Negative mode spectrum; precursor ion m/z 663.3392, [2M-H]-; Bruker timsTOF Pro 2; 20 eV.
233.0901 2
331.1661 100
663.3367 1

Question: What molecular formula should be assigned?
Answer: C18H24N2O4
Question: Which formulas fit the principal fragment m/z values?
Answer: 331.1661 C18H23N2O4-
